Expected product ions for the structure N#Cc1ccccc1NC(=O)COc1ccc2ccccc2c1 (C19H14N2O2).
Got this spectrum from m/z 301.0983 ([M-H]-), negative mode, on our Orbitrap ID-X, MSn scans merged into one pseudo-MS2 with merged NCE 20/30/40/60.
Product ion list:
Peak,mz,rel. int.,label
1,143.050,1000,C10H7O-
2,115.055,273,C9H7-
3,243.093,267,
4,118.030,225,C7H4NO-
5,301.098,126,C19H13N2O2-
6,241.077,51,
7,117.046,41,C7H5N2-
8,90.035,37,C6H4N-
